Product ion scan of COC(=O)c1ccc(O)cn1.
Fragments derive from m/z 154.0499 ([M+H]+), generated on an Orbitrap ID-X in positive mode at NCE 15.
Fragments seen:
(112.039,19) "C5H6NO2+"
(122.023,5) "C6H4NO2+"
(140.034,100) "C6H6NO3+"
(154.050,19) "C7H8NO3+"
